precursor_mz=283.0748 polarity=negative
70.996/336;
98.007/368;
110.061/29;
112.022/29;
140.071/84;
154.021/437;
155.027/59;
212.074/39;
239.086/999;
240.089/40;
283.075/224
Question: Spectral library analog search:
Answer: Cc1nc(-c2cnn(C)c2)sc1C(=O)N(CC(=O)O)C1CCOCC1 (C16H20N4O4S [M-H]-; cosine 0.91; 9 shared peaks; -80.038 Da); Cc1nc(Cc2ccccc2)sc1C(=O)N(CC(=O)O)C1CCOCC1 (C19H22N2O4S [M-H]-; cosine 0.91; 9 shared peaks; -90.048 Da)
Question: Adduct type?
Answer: [M-H]-
Question: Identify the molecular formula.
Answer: C12H16N2O4S
Question: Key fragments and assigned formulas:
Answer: 239.086 C11H15N2O2S-, 154.021 C6H6N2OS-, 140.071 C7H10NO2-, 98.007 C4H4NS-
Question: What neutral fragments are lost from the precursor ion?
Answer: CO2 (carbon dioxide) to 239.086
Question: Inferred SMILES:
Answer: Cc1ncsc1C(=O)N(CC(=O)O)C1CCOCC1
Question: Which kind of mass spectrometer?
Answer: Bruker timsTOF Pro 2
Question: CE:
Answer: stepped 20/40/60 eV
Question: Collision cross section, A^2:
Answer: 176.9
